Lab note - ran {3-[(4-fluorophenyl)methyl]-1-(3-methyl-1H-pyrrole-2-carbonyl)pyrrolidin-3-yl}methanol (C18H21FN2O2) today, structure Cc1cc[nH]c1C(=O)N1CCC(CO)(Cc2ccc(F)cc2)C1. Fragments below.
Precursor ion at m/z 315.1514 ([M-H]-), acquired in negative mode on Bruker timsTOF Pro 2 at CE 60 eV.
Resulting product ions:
285.136 (2), 149.075 (6), 147.062 (100, C10H8F-), 141.072 (4), 141.069 (3), 135.055 (3, C7H7N2O-), 123.056 (71, C6H7N2O-), 113.037 (2), 109.046 (8, C7H6F-), 109.043 (4), 108.044 (3, C6H6NO-), 105.046 (58, C6H5N2-), 80.051 (92, C5H6N-)
CCS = 175.9
